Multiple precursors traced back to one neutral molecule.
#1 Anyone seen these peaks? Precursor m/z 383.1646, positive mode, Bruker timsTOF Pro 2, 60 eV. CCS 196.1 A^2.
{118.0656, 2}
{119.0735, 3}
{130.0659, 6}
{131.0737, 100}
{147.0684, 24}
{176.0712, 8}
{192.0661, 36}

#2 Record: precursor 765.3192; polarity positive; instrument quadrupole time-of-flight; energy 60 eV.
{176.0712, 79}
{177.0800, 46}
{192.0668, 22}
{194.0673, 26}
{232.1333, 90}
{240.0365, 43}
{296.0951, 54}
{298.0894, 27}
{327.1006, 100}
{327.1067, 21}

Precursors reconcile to 382.1573 from 383.1646 as [M+H]+, 382.1560 from 765.3192 as [2M+H]+.
Elemental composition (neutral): C18H26N2O5S. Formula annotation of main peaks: from the [M+H]+ precursor, 176.0712 C10H10NO2+, 147.0684 C9H9NO+, 131.0737 C9H9N+, 130.0659 C9H8N+. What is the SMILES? CC(C)(C)OC(=O)CN1CCc2cc(S(=O)(=O)N3CCOCC3)ccc21.
